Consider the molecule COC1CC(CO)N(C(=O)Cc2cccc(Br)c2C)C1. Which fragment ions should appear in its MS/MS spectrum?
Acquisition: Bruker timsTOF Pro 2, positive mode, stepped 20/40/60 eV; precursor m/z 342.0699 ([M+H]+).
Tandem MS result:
* 342.070 -> 100.0 [C15H21BrNO3+]
* 182.981 -> 96.2 [C8H8Br+]
* 132.102 -> 77.4 [C6H14NO2+]
* 114.092 -> 36.0 [C6H12NO+]
* 324.060 -> 31.8 [C15H19BrNO2+]
* 82.066 -> 24.4 [C5H8N+]
* 100.076 -> 15.8 [C5H10NO+]
* 104.062 -> 15.6 [C8H8+]
